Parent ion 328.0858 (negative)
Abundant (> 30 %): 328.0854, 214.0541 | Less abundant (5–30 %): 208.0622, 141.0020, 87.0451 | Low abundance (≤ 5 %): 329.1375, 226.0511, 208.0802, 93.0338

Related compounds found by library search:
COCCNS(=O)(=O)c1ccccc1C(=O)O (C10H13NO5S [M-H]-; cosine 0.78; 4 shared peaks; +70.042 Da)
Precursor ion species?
[M-H]-
Exact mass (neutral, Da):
329.0933
Formula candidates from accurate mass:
C14H19NO6S (-0.7 ppm), C11H16F4N3O2P (+4.4 ppm), C15H15N5O2S (-4.8 ppm), C15H12F5N3 (-6.3 ppm), C15H15ClF3N3 (+7.3 ppm); 60 CHNOPSFCl formulas within 10 ppm
Empirical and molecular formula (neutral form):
C14H19NO6S
Fragmentation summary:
214.0541 C9H12NO3S-, 141.0020 C6H5O2S-, 87.0451 C4H7O2-
Structure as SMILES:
CC(COC1CCOC1)NS(=O)(=O)c1cccc(C(=O)O)c1
Which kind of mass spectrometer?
Bruker timsTOF Pro 2
CE:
20 eV
CCS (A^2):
191.7
